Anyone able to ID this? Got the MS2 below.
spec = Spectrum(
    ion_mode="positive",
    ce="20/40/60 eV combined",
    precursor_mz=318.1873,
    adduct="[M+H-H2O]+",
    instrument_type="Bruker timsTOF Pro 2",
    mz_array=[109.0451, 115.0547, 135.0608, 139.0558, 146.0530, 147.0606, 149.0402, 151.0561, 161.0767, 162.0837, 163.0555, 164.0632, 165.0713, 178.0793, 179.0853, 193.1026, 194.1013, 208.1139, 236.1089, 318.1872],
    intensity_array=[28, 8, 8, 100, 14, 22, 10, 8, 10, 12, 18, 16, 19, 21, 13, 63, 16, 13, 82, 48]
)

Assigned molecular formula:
C19H26FNO3
Annotation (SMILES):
COc1cccc(C2CCN(C(=O)CC(C)(O)C3CC3)CC2)c1F
Any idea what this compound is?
3-cyclopropyl-1-[4-(2-fluoro-3-methoxyphenyl)piperidin-1-yl]-3-hydroxybutan-1-one
